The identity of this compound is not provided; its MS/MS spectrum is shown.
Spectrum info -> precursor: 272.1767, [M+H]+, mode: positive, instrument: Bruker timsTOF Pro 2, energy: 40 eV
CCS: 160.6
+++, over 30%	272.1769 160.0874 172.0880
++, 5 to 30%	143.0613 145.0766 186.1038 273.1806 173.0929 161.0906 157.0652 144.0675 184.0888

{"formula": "C16H21N3O", "smiles": "Cc1ccc2ncnc(N3CCCC(CCO)C3)c2c1"}
